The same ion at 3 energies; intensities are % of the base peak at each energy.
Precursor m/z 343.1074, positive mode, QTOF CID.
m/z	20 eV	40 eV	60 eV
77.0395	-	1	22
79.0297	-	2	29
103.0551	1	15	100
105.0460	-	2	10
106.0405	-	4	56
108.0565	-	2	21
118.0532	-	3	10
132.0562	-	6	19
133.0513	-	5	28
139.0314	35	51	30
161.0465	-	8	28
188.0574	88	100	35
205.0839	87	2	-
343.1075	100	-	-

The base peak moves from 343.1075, C16H16ClN6O+, at the lowest energy to 103.0551, C8H7+, at the highest.
Q: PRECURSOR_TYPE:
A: [M+H]+
Q: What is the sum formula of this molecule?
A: C16H15ClN6O
Q: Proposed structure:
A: CC(NC(=O)Nc1cnn(-c2ncccn2)c1)c1ccc(Cl)cc1
Q: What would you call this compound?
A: 1-[1-(4-chlorophenyl)ethyl]-3-[1-(pyrimidin-2-yl)-1H-pyrazol-4-yl]urea
